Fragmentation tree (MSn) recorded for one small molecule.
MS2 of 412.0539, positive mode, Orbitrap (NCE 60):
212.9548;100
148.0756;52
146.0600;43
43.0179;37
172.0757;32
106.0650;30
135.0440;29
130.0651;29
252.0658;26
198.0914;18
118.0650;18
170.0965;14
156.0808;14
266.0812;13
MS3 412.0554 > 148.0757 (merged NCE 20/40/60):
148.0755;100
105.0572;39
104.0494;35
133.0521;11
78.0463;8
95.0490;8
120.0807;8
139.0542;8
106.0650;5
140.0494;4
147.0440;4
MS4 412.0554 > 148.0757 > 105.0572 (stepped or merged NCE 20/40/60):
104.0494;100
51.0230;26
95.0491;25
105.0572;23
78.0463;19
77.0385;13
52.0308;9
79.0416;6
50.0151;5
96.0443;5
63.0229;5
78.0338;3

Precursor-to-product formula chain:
C21H19BrNO3+ -(C12H9BrO2)-> C9H10NO+ -(C2H3O)-> C7H7N+
Q: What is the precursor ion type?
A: [M+H]+
Q: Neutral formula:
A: C21H18BrNO3
Q: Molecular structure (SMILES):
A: CC(=O)c1ccc2c(c1)C1C=CCC1C(c1cc3c(cc1Br)OCO3)N2
Q: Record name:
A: GPR30 Agonist, G-1
